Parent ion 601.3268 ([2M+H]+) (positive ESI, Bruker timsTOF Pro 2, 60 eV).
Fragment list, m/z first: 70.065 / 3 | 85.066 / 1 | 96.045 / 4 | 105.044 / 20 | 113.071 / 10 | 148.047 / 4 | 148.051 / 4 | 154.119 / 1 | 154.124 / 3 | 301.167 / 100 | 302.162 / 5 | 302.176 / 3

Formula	C16H20N4O2
Smiles	c1cc(-c2noc(C3CCCN3C(=O)C(C)(C)C)n2)ccn1
